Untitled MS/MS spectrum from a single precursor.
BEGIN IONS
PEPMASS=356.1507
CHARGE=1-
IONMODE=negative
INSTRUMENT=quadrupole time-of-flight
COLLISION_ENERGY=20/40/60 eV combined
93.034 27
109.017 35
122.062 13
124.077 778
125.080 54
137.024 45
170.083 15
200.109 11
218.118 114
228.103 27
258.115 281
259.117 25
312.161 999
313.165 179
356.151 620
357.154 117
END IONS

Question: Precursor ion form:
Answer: [M-H]-
Question: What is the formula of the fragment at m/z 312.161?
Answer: C19H22NO3-
Question: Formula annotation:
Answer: C20H23NO5
Question: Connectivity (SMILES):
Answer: Cc1oc(CN(C)C(=O)C2CCCOC2c2ccccc2)cc1C(=O)O
